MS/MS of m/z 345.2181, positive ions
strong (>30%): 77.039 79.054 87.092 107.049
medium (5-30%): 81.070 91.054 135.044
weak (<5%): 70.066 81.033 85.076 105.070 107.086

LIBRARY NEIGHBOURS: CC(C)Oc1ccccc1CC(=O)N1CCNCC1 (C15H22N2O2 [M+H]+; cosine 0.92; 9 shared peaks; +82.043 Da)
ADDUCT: [M+H]+
FORMULA: C20H28N2O3
FRAGMENTS: 107.049 C7H7O+; 79.054 C6H7+; 77.039 C6H5+
SMILES: O=C(CCC1CCCC1)N1CCN(C(=O)C2CC2c2ccco2)CC1
INSTRUMENT: Bruker timsTOF Pro 2
COLLISION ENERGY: 60 eV
CCS: 189.6
